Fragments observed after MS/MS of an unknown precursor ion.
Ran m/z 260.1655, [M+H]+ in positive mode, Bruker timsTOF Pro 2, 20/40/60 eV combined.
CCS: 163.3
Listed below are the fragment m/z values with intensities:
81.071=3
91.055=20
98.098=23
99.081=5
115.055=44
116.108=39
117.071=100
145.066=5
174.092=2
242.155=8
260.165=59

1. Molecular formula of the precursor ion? C16H22NO2+
2. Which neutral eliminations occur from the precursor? H2O (water) to 242.155
3. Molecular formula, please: C16H21NO2
4. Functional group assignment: amide, alcohol, benzene ring, pyrrolidine
5. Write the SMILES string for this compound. CC1(CO)CCCN1C(=O)C1Cc2ccccc2C1
